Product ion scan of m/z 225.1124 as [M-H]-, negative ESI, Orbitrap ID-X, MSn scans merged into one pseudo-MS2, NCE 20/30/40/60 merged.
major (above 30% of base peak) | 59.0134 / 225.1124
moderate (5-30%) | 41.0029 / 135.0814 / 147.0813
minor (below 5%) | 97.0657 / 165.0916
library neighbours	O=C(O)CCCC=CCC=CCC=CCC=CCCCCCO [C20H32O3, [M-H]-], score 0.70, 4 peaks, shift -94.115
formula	C12H18O4
class	Lineolic acids and derivatives
np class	Fatty acids / Octadecanoids
name	12-hydroxyjasmonic acid
smiles	O=C(O)CC1CCC(=O)C1CC=CCCO
reported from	Solanum tuberosum, Solanum lycopersicum, Origanum vulgare and 2 more
